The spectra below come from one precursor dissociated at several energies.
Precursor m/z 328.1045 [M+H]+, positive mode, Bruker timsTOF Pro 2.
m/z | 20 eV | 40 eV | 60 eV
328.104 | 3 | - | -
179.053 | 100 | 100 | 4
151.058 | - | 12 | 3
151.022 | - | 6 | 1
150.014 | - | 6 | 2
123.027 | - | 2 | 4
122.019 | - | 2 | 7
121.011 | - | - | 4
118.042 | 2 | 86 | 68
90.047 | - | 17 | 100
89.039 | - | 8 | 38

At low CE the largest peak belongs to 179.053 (C10H11OS+); by high CE, 90.047 (C7H6+) is largest.
Q: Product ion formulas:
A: 179.053 C10H11OS+; 151.058 C9H11S+; 118.042 C8H6O+; 90.047 C7H6+; 89.039 C7H5+
Q: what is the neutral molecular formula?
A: C15H21NO3S2
Q: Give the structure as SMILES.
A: CCSCc1ccc(C(=O)N2CCCS(=O)(=O)CC2)cc1
